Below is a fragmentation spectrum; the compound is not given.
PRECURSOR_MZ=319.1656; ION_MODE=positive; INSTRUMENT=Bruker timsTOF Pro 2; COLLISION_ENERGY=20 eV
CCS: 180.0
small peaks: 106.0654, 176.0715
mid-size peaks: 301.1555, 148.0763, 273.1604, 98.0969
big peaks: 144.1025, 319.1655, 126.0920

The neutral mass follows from [M+H]+ as 319.1656 - 1.0073 = 318.1583 Da.
How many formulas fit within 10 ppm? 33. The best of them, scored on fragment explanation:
C10H22N8O2S -1.0 ppm, 99%
C17H22N2O4 +1.2 ppm, 100%
C12H23ClN6O2 +3.8 ppm, 90%
C11H23N6O3P +4.4 ppm, 99%
C10H19FN8O3 +6.0 ppm, 99%
Top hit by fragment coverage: C17H22N2O4 [+1.2 ppm, RDBE 8]
Fragment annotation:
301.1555 C17H21N2O3+, loss of water (H2O)
273.1604 C16H21N2O2+, loss of formic acid (or H2O + CO) (CH2O2)
148.0763 C9H10NO+, loss of C8H13NO3
144.1025 C7H14NO2+, loss of C10H9NO2
126.0920 C7H12NO+, loss of C10H11NO3
106.0654 C7H8N+, loss of C10H15NO4
98.0969 C6H12N+, loss of C11H11NO4
Fragment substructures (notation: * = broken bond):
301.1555 *C(=O)C1CCC(C)N(C(=O)Cc2ccc(NC(C)=O)cc2)C1
273.1604 *C1CCC(C)N(C(=O)Cc2ccc(NC(C)=O)cc2)C1
148.0763 *Cc1ccc(NC(C)=O)cc1
144.1025 *N1CC(C(=O)O)CCC1C
The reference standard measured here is 1-[2-(4-acetamidophenyl)acetyl]-6-methylpiperidine-3-carboxylic acid, C17H22N2O4, CC(=O)Nc1ccc(CC(=O)N2CC(C(=O)O)CCC2C)cc1.
